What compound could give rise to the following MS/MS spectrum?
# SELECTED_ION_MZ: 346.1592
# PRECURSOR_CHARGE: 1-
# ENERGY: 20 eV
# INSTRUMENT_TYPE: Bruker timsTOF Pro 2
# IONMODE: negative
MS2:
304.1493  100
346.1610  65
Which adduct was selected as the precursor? [M-H]-. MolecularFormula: C18H25N3O2S. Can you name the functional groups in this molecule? amide, tertiary amine, thioether, benzene ring, pyrrolidine. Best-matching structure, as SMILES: CC(=O)N1CCCC1C(=O)Nc1cccc(CN2CCSCC2)c1.
